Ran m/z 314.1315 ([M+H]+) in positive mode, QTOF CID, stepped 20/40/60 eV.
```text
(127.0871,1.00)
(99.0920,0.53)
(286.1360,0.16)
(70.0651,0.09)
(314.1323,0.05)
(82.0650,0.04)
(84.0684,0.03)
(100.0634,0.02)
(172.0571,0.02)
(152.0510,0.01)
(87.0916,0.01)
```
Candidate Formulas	C14H17F2N3O3 (+1.4 ppm), C9H17F6N3O2 (+5.5 ppm), C14H17F6N (-7.3 ppm); 35 CHNOPSFCl formulas within 10 ppm
Formula	C14H17F2N3O3
Smiles	CC(C(=O)Nc1ccc(OC(F)F)cc1)N1CCNC(=O)C1
